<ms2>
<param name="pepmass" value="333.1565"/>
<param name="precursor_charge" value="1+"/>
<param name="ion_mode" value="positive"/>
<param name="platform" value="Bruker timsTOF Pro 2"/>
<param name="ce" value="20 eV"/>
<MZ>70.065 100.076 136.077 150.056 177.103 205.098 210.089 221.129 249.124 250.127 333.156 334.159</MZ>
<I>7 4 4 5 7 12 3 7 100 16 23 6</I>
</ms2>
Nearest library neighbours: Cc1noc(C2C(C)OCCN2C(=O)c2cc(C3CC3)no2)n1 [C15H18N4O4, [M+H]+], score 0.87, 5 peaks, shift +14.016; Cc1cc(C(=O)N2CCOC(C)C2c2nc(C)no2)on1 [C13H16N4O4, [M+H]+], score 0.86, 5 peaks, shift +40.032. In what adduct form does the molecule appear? [M+H]+. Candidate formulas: C16H20N4O4 (+2.3 ppm), C14H17FN8O (-5.2 ppm), C13H24N4O4S (-7.8 ppm), C13H21F5N2O2 (-9.3 ppm); 48 CHNOPSFCl formulas within 10 ppm. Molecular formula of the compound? C16H20N4O4. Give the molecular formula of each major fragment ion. 249.124 C13H17N2O3+, 205.098 C11H13N2O2+, 177.103 C10H13N2O+. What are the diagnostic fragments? 100.076 = methylene-morpholinium. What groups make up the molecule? amide; morpholine. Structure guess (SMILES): C1CCc2onc(C(=O)N3CCOC(C)C3c3nc(C)no3)c2C1.
